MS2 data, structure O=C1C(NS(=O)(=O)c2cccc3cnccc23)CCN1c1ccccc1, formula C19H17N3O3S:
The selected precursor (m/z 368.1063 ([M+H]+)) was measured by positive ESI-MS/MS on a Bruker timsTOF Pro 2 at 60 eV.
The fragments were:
129.058 (100), 128.050 (12), 146.060 (7), 102.047 (4), 106.066 (4), 118.065 (3), 101.039 (3), 117.058 (3), 77.039 (2), 103.050 (2)
